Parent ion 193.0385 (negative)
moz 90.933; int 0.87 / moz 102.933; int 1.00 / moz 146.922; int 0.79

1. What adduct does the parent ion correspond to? [M+Cl]-
2. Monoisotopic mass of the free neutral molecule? 158.0691
3. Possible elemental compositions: C6H10N2O3 (-0.3 ppm)
4. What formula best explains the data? C6H10N2O3
5. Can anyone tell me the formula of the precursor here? C6H10ClN2O3-
6. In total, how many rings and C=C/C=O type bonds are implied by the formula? 3
7. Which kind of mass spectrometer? Orbitrap ID-X
8. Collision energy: 15% (normalized)
